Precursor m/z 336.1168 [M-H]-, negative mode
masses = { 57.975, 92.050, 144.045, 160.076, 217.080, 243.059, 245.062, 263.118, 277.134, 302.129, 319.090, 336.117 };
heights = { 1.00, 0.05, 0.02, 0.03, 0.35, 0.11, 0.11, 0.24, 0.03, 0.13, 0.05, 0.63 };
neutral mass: 337.1249
candidate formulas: C9H23ClF2N5O2P (-1.5 ppm), C11H15N9O4 (-1.8 ppm), C19H19N3OS (-2.4 ppm), C11H21ClFN7S (-3.2 ppm); 31 CHNOPSFCl formulas within 5 ppm
formula: C19H19N3OS
precursor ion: C19H18N3OS-
fragments: 319.090 C19H15N2OS-; 277.134 C18H17N2O-; 263.118 C17H15N2O-; 245.062 C12H11N3OS-; 243.059 C13H11N2OS-; 217.080 C12H13N2S-; 92.050 C6H6N-; 57.975 CNS-
neutral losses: H3N (ammonia) to 319.090
rdbe: 12
smiles: CC1=C(C(=O)Nc2ccccc2)C(c2ccccc2)NC(=S)N1C
instrument: Orbitrap ID-X
collision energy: 20% (normalized)
